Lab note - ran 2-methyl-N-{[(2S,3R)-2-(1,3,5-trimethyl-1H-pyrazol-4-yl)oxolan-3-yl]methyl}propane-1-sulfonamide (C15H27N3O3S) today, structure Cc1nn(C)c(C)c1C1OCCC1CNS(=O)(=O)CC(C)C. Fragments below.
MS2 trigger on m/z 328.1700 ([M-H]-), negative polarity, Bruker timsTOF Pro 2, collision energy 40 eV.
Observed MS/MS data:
136.0437 100 C4H10NO2S-
328.1704 56 C15H26N3O3S-
91.9811 37 CH2NO2S-
78.9734 30 HNO2S-
79.9813 20 H2NO2S-
63.9627 16 O2S-
178.1353 12 C10H16N3-
64.9705 10 HO2S-
272.1070 9 C11H18N3O3S-
121.0321 8 C4H9O2S-
149.1075 7 C9H13N2-
298.1562 3
254.0984 3 C11H16N3O2S-
177.1028 2 C10H13N2O-
CCS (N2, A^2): 181.8
